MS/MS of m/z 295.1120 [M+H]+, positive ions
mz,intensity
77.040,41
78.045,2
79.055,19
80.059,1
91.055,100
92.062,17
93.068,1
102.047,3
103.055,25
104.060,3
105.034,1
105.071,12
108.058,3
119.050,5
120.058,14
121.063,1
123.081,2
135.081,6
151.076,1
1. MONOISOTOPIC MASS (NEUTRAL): 294.1038
2. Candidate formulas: C14H18N2O3S (+3.1 ppm), C8H18ClF3N4O2 (-7.9 ppm), C11H14N6O4 (-10.0 ppm); 38 CHNOPSFCl formulas within 10 ppm
3. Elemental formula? C14H18N2O3S
4. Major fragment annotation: 120.058 C8H8O+, 105.071 C8H9+, 103.055 C8H7+, 91.055 C7H7+, 77.040 C6H5+
5. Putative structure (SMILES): n1c(C)cc(C)n1S(=O)(=O)c1cc(C)c(OC)cc1C
6. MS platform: Bruker timsTOF Pro 2
7. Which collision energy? 60 eV
8. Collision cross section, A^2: 164.8
